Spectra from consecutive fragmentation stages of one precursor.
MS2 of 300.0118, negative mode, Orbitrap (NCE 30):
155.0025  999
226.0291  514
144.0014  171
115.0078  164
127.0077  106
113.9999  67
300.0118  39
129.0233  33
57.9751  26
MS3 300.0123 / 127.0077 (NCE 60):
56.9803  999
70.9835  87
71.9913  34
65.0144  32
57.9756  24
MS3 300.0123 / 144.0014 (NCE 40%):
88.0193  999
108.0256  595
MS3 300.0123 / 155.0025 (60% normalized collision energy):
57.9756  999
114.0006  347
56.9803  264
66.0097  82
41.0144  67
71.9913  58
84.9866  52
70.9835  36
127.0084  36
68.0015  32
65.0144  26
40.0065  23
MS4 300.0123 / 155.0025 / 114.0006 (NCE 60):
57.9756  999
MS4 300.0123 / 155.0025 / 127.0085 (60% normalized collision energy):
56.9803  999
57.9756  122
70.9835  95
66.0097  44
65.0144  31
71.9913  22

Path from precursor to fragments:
C10H8ClFN5OS-, minus C4H4N4OS gives C6H4ClFN-
Adduct	[M-H]-
Formula	C10H9ClFN5OS
Class	Benzenoids > Benzene and substituted derivatives > Anilides
Smiles	Nc1nc(SCC(=O)Nc2ccc(F)c(Cl)c2)n[nH]1
